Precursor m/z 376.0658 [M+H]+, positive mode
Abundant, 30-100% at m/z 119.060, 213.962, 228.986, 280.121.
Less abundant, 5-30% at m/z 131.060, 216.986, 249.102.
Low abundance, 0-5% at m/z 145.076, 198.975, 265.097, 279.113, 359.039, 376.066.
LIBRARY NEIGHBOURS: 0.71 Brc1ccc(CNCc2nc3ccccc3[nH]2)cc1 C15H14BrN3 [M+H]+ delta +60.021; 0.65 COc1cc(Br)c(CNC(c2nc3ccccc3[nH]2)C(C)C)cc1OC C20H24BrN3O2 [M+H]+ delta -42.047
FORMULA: C17H18BrN3O2
PRECURSOR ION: C17H19BrN3O2+
RDBE: 10
SMILES: COc1cc(Br)cc(CNCc2nc3ccccc3[nH]2)c1OC
INSTRUMENT: Orbitrap ID-X
COLLISION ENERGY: NCE 30
